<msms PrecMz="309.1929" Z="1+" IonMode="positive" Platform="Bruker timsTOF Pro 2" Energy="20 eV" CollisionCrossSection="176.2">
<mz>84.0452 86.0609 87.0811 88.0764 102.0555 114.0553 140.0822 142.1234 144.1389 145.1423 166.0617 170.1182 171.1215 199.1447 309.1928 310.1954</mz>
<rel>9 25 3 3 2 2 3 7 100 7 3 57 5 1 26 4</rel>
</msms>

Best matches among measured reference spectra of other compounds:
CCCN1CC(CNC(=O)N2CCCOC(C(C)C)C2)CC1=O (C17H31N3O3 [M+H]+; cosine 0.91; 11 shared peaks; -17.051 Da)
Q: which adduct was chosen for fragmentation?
[M+H]+
Empirical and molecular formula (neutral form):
C15H24N4O3
Which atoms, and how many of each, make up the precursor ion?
C15H25N4O3+
What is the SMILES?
CC(C)C1CN(C(=O)NCc2noc(C3CC3)n2)CCCO1
Compound:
N-[(5-cyclopropyl-1,2,4-oxadiazol-3-yl)methyl]-2-(propan-2-yl)-1,4-oxazepane-4-carboxamide
